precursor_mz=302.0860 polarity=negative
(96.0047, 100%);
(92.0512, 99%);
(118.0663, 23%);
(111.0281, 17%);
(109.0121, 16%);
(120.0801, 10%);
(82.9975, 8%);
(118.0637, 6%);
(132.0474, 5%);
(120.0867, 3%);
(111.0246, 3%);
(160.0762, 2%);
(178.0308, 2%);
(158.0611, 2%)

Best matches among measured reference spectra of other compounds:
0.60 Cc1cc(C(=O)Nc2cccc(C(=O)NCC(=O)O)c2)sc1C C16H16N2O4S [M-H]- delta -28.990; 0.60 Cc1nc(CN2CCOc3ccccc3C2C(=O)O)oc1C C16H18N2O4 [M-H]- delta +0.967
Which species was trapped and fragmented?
[M-H]-
Possible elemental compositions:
C9H17N7OS2 (-1.1 ppm), C16H17NO3S (+1.2 ppm), C11H18ClN5OS (+4.0 ppm), C17H10FN5 (+4.1 ppm); 46 CHNOPSFCl formulas within 10 ppm
Neutral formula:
C16H17NO3S
Which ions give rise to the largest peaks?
118.0663 C8H8N-; 96.0047 C5H4S-; 92.0512 C6H6N-
Any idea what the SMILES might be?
C(=O)(O)CCc1ccc(NC(=O)CCc2ccsc2)cc1
Exam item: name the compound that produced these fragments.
3-{4-[3-(thiophen-3-yl)propanamido]phenyl}propanoic acid
Which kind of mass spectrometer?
Bruker timsTOF Pro 2
Energy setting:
60 eV
CCS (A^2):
168.9
